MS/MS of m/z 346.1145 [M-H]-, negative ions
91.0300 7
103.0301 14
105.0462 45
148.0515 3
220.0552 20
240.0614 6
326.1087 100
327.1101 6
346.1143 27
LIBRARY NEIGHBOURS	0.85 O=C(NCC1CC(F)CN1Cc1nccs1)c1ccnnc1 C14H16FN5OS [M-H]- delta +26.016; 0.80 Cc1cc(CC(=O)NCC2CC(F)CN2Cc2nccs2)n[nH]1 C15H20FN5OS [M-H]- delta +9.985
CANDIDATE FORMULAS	C16H18FN5OS (+0.5 ppm), C13H19F2N5O2S (-2.8 ppm), C12H18FN5O6 (-6.7 ppm), C13H19ClF5N3 (+8.7 ppm), C10H18ClF4N7 (-8.8 ppm); 69 CHNOPSFCl formulas within 10 ppm
FORMULA	C16H18FN5OS
PRECURSOR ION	C16H17FN5OS-
FRAGMENTS	326.1087 C16H16N5OS-; 220.0552 C10H10N3OS-; 105.0462 C6H5N2-
SMILES	Cn1cc(C#N)cc1C(=O)NCC1CC(F)CN1Cc1nccs1
INSTRUMENT	Bruker timsTOF Pro 2
COLLISION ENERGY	stepped 20/40/60 eV
CCS	183.4
